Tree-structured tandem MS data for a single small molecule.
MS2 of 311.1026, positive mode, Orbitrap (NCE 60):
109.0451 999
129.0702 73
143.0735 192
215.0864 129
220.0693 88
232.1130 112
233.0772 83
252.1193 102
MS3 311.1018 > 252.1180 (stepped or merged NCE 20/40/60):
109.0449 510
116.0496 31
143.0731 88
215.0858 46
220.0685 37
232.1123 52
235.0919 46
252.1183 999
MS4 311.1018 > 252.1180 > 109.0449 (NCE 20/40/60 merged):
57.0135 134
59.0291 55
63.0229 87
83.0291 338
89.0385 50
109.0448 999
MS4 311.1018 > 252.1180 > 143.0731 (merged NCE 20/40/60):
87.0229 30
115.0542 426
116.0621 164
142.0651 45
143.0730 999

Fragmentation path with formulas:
C18H16FN2S+ -(CHNS)-> C17H15FN+ -(C10H9N)-> C7H6F+
C18H16FN2S+ -(CHNS)-> C17H15FN+ -(C7H6F)-> C10H9N+
Which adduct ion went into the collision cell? [M+H]+. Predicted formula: C18H15FN2S. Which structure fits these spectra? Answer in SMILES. Fc1ccc(C2NC(=S)NC3=C2CCc2ccccc23)cc1. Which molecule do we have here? 4-(4-fluorophenyl)-3,4,5,6-tetrahydrobenzo[h]quinazoline-2(1H)-thione.
